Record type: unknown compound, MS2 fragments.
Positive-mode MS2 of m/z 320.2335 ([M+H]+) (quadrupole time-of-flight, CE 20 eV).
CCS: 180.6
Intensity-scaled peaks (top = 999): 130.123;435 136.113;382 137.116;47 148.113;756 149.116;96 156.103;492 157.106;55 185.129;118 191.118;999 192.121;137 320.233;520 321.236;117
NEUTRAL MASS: 319.2260
PRECURSOR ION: C18H30N3O2+
FRAGMENTS: 191.118 C11H15N2O+, 156.103 C8H14NO2+, 148.113 C10H14N+
FORMULA: C18H29N3O2
RDBE: 6
GROUPS: alcohol; aniline nitrogen; urea; benzene ring; pyrrolidine
SMILES: Cc1ccc(CNC(=O)N2CCCC2C(C)(C)O)c(N(C)C)c1
